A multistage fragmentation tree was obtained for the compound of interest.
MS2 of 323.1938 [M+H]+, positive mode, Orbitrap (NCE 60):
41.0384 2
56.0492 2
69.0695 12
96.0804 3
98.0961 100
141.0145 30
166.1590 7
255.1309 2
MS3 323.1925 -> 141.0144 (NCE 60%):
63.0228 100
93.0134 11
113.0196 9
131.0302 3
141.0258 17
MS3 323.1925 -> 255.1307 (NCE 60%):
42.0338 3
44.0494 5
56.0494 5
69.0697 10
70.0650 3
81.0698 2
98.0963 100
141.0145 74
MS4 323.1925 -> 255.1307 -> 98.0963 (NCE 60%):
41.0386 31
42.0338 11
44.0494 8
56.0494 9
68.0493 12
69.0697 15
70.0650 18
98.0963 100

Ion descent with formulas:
C18H25F2N2O+ -(C11H22N2)-> C7H3F2O+
C18H25F2N2O+ -(C5H8)-> C13H17F2N2O+ -(C7H5F2NO)-> C6H12N+
So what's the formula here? C18H24F2N2O
Structural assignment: O=C(NCC1CCN(C2CCCC2)CC1)c1c(F)cccc1F
